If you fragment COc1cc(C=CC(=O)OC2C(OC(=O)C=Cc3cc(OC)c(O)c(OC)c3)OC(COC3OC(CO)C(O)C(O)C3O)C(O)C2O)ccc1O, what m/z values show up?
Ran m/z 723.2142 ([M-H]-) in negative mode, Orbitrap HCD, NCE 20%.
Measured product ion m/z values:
175.0399 <100.0> <C10H7O3-> | 193.0503 <3.0> <C10H9O4-> | 205.0502 <20.9> <C11H9O4-> | 223.0600 <2.6> <C11H11O5-> | 337.0915 <4.2> <C16H17O8-> | 547.1663 <3.6> <C23H31O15-> | 723.2203 <4.6>
